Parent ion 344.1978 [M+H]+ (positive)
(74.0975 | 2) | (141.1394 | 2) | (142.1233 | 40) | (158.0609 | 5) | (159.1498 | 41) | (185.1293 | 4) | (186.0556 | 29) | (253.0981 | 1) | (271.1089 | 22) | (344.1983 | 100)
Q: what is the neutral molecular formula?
C19H25N3O3
Fragment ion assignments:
271.1089 C15H15N2O3+; 186.0556 C11H8NO2+; 159.1498 C8H19N2O+; 158.0609 C10H8NO+; 142.1233 C8H16NO+
What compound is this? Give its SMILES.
CCN(CC)C(=O)CCCNC(=O)Cc1cc2ccccc2c(=O)[nH]1
Instrument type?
Bruker timsTOF Pro 2
Collision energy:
20 eV
CCS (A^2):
178.6
